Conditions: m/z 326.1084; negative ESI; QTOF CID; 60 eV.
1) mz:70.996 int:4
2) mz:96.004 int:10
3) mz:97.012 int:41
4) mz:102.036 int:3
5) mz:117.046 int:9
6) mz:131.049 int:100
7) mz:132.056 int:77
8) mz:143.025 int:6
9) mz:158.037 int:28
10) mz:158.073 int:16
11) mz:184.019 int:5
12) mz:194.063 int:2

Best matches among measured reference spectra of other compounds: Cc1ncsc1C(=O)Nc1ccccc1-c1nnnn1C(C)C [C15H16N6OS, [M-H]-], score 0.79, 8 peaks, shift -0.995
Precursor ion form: [M-H]-
Neutral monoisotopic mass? 327.1154
Which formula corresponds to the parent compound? C16H17N5OS
Elemental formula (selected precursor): C16H16N5OS-
Key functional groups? amide; benzene ring; thiophene
Annotation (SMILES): Cc1ccsc1C(=O)Nc1ccccc1-c1nnnn1C(C)C
